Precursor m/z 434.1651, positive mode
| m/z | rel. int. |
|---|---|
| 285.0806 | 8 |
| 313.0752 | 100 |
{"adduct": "[M+H]+", "formula": "C23H23N5O2S", "precursor_ion": "C23H24N5O2S+", "smiles": "COc1ccccc1-n1ncc2c(C)nnc(SCC(=O)Nc3cccc(C)c3C)c21", "instrument": "Orbitrap ID-X", "collision_energy": "30% (normalized)"}
